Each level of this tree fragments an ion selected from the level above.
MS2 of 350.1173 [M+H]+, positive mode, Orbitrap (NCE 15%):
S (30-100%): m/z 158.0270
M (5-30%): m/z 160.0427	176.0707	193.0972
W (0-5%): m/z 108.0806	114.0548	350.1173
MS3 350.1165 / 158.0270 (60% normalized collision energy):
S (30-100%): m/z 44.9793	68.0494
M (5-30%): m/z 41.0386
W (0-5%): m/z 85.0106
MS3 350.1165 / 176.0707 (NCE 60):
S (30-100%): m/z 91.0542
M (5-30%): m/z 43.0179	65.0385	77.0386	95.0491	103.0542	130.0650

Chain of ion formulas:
C16H20N3O4S+, minus C10H12N2O2 gives C6H8NO2S+
C16H20N3O4S+, minus C6H10N2O2S gives C10H10NO2+
1. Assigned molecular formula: C16H19N3O4S
2. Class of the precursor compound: Amino acids, peptides, and analogues
3. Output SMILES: CC1=C(C(=O)O)N2C(=O)C(NC(=O)C(N)C3=CCC=CC3)C2SC1
4. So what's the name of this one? cephradine
